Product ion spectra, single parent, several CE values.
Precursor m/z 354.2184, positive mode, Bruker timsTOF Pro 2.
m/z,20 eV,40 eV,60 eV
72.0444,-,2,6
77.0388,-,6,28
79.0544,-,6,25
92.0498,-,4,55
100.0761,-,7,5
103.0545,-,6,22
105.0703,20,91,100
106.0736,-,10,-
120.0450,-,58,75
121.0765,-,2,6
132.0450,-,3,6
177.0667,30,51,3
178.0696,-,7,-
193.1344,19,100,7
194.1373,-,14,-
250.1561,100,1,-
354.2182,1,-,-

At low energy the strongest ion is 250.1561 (C13H20N3O2+), but at high energy 105.0703 (C8H9+) outgrows it.
adduct	[M+H]+
formula	C21H27N3O2
smiles	CCN(CC)C(=O)c1cccc(NC(=O)CNC(C)c2ccccc2)c1
name	N,N-diethyl-3-{2-[(1-phenylethyl)amino]acetamido}benzamide
